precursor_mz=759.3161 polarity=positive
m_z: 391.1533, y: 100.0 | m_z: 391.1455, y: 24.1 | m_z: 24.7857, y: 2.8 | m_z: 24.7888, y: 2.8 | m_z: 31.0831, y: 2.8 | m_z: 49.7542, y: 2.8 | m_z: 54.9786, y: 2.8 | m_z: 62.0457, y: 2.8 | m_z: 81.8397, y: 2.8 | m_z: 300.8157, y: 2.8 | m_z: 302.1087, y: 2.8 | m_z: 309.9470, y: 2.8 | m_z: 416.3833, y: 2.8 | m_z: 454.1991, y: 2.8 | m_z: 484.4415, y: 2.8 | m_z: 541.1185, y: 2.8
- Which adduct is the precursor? [2M+Na]+
- Neutral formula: C20H21FN4O2
- Which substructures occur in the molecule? amide; tertiary amine; benzene ring; piperazine; imidazole; aryl fluoride
- What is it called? 1-(2-{4-[(3-fluorophenyl)methyl]piperazin-1-yl}-2-oxoethyl)-2,3-dihydro-1H-1,3-benzodiazol-2-one
- Compound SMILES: O=C(Cn1c(=O)[nH]c2ccccc21)N1CCN(Cc2cccc(F)c2)CC1
- Instrument: Bruker timsTOF Pro 2
- Which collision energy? 60 eV
- CCS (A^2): 271.8
